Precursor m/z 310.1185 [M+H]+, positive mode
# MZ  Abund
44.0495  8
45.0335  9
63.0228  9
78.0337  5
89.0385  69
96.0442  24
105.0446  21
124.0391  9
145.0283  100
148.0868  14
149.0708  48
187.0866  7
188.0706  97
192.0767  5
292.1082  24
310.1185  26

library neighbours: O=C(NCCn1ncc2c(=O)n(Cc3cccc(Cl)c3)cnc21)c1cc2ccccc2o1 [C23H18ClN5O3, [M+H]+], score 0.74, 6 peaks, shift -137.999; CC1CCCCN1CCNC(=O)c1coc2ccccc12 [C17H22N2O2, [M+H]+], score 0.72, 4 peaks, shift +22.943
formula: C17H15N3O3
rdbe: 12
groups: amide, benzene ring, pyridine, furan
smiles: O=C(NCCNC(=O)c1cc2ccccc2o1)c1ccccn1
instrument: Orbitrap ID-X, MSn scans merged into one pseudo-MS2
collision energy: stepped or merged NCE 20/30/40/60
